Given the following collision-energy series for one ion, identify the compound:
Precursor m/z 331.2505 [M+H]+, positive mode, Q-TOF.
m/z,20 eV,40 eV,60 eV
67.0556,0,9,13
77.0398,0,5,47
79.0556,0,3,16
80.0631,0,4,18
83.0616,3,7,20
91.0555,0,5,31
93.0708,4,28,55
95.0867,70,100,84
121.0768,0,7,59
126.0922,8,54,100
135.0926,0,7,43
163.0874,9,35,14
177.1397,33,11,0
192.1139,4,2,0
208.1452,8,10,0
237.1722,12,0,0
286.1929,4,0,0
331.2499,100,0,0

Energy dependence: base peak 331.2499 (C19H31N4O+) at low CE -> 126.0922 (C7H12NO+) at high CE.
formula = C19H30N4O
smiles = CCN1C(=O)CCC(CNC(C2CC2)C2CC2)C1c1nccn1C
